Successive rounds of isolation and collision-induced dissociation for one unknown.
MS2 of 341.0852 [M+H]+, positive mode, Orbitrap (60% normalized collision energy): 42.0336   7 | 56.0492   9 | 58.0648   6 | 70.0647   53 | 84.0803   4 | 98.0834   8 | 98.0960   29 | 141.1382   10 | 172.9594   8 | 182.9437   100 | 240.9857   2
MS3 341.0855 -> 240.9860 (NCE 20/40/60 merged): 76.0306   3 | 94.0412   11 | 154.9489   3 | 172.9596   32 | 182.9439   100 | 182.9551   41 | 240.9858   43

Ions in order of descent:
C15H22BrN2O2+ -(C5H12N2)-> C10H10BrO2+
FORMULA: C15H21BrN2O2
SMILES: CN1CCN(CC(C)OC(=O)c2cccc(Br)c2)CC1
